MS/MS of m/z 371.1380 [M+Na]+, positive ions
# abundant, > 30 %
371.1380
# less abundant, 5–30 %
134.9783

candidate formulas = C11H27ClFN4O3P (-1.6 ppm), C10H25FN4O6S (+2.6 ppm), C12H25N6O2PS (-2.7 ppm), C21H20N2O3 (+4.0 ppm), C17H26ClFO4 (-4.6 ppm); 32 CHNOPSFCl formulas within 5 ppm
formula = C21H20N2O3
instrument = Orbitrap ID-X
collision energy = stepped or merged NCE 20/45/60
